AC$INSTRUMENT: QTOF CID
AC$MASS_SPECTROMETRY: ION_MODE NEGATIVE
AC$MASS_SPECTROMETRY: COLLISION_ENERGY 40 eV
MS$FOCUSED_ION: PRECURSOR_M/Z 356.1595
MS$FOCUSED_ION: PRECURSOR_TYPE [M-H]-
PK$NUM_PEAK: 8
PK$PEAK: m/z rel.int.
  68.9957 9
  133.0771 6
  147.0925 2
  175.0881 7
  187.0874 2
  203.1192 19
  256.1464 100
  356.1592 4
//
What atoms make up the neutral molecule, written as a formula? C17H22F3N3O2. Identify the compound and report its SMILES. CC1CN(c2ccccn2)CC1C(=O)NC1(C(F)(F)F)CCOCC1.
